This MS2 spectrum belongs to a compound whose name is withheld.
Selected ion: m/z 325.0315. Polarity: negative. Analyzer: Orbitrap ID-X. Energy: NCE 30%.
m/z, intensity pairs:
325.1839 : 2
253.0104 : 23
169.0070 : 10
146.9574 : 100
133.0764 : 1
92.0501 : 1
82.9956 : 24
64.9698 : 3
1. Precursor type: [M-H]-
2. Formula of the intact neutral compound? C13H14N2O4S2
3. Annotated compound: 2-{N-[(pyridin-3-yl)methyl]thiophene-3-sulfonamido}propanoic acid
4. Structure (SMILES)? CC(C(=O)O)N(Cc1cccnc1)S(=O)(=O)c1ccsc1
